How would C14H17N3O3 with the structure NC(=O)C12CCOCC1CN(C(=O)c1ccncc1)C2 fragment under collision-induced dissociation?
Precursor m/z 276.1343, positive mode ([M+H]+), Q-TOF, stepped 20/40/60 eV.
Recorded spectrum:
m/z|intensidad|asignación
79.042|20.6|C5H5N+
80.050|20.4|C5H6N+
94.065|2.9|C6H8N+
106.029|3.3|C6H4NO+
107.037|3.2|C6H5NO+
108.045|2.9|C6H6NO+
201.103|2.3|C12H13N2O+
276.135|100.0|C14H18N3O3+
CCS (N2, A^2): 166.6
